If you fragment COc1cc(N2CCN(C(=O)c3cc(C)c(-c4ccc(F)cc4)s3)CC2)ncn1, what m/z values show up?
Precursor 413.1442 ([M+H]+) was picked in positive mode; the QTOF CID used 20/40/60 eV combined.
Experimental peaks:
m/z,height,assignment
413.1448,62,C21H22FN4O2S+
288.0856,11,C16H15FNOS+
221.0252,6,
219.0280,100,C12H8FOS+
191.0332,2,C11H8FS+
147.0610,24,
CCS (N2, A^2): 201.9
